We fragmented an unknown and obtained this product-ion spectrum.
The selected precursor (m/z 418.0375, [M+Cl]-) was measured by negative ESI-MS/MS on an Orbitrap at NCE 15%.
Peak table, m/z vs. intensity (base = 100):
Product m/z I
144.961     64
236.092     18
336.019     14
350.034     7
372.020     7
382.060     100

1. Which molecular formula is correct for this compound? C18H19Cl2NO4
2. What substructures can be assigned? ester, methoxy, benzene ring, aryl chloride
3. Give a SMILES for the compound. O(CC)C(=O)C1=C(C)NC(C)=C(C(=O)OC)C1c1cccc(Cl)c1Cl
4. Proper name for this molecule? felodipine
